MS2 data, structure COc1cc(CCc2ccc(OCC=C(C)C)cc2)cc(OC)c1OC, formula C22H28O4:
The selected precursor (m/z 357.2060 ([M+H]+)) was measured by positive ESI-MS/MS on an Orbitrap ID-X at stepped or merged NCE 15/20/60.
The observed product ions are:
{"m_z": [69.0698, 91.0540, 93.0696, 95.0489, 103.0540, 107.0490, 121.0648, 165.0547, 167.0703, 180.0782, 195.1020, 289.1439], "RelativeIntensity": [67, 104, 132, 56, 131, 122, 609, 103, 63, 50, 356, 999]}
